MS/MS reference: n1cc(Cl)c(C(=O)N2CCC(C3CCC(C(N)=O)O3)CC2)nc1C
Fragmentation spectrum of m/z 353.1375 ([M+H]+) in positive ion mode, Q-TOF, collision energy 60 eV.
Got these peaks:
- <peak mz="77.0392" i="8"/> C6H5+
- <peak mz="79.0546" i="3"/> C6H7+
- <peak mz="85.9796" i="3"/>
- <peak mz="91.0547" i="19"/> C7H7+
- <peak mz="93.0705" i="7"/> C7H9+
- <peak mz="99.9954" i="24"/>
- <peak mz="105.0703" i="2"/> C8H9+
- <peak mz="117.0707" i="2"/> C9H9+
- <peak mz="119.0863" i="3"/> C9H11+
- <peak mz="127.0062" i="100"/> C5H4ClN2+
- <peak mz="129.0216" i="3"/> C5H6ClN2+
- <peak mz="155.0013" i="6"/> C6H4ClN2O+
- <peak mz="184.0276" i="2"/> C7H7ClN3O+
CCS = 173.9
